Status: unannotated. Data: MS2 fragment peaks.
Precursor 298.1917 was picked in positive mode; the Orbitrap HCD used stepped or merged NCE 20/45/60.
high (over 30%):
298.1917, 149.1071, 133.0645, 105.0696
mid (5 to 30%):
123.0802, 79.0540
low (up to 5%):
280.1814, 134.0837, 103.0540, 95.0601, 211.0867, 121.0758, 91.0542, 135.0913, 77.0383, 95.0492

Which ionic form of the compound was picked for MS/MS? [M+H]+. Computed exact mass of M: 297.1841. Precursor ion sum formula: C18H24N3O+. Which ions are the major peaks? 280.1814 C18H22N3+, 149.1071 C9H13N2+, 134.0837 C8H10N2+, 133.0645 C9H9O+, 105.0696 C8H9+, 103.0540 C8H7+, 95.0601 C5H7N2+. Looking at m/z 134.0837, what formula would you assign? C8H10N2+. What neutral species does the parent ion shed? H2O (water) to 280.1814. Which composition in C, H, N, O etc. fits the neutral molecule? C18H23N3O. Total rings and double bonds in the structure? 9. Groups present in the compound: amide, benzene ring, imidazole. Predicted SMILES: Cc1ccc(C)c(C(=O)NCC2CCCn3cc(C)nc32)c1.
